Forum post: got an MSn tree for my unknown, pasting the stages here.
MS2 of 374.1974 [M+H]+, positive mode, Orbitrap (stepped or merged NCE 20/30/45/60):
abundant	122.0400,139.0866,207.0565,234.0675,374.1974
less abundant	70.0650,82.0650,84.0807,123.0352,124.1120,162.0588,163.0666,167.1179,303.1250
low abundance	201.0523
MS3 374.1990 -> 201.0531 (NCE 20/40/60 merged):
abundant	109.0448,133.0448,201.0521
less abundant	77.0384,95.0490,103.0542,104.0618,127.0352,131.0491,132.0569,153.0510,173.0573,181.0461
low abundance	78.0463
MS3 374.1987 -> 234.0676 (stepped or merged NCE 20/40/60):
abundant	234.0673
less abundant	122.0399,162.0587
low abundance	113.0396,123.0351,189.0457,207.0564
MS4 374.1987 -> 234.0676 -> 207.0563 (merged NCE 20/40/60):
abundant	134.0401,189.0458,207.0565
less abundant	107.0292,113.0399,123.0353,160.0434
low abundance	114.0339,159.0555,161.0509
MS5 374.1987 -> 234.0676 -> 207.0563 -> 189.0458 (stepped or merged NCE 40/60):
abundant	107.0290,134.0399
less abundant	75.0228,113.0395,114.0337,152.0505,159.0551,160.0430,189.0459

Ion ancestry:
C19H25FN5O2+ -(C9H18FN2)-> C10H7N3O2+
C19H25FN5O2+ -(C8H16N2)-> C11H9FN3O2+ -(CHN)-> C10H8FN2O2+ -(H2O)-> C10H6FN2O+
{"formula": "C19H24FN5O2", "smiles": "NC(=O)C1CC(C(=O)N2CCC(N3CCCC3)C2)=NN1c1ccc(F)cc1"}
